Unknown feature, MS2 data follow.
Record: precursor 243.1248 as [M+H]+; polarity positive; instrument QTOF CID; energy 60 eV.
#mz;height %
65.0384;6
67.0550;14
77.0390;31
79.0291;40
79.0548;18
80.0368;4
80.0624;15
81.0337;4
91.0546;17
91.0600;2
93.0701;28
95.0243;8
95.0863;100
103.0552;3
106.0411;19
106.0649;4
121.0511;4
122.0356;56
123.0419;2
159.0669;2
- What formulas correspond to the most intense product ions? 95.0863 C7H11+; 93.0701 C7H9+; 79.0291 C4H3N2+
- The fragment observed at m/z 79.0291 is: C4H3N2+
- Give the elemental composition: C13H14N4O
- How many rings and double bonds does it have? 9
- Anyone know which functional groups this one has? pyrimidine
- Structure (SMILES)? c1cc(-c2noc(C3C4CCC3CC4)n2)ncn1
- Can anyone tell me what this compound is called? 4-(5-{bicyclo[2.2.1]heptan-7-yl}-1,2,4-oxadiazol-3-yl)pyrimidine
